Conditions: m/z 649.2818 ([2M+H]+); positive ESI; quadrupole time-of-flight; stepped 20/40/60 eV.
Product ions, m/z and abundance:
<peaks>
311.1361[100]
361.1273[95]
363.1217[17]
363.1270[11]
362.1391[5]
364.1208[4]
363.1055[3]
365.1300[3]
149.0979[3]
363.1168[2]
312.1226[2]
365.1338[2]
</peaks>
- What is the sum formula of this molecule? C18H17FN4O
- Composition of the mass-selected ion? C36H35F2N8O2+
